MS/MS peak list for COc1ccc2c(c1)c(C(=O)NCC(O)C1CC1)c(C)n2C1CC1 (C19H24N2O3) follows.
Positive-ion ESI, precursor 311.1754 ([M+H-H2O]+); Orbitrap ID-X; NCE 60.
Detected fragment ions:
- 156.0808, 2 C11H10N+
- 157.0888, 17 C11H11N+
- 168.0809, 4 C12H10N+
- 170.0601, 3 C11H8NO+
- 172.0395, 56
- 184.0759, 3 C12H10NO+
- 185.0837, 7 C12H11NO+
- 187.0629, 100 C11H9NO2+
- 200.1074, 3 C13H14NO+
- 213.0788, 8 C13H11NO2+
- 228.1023, 34 C14H14NO2+
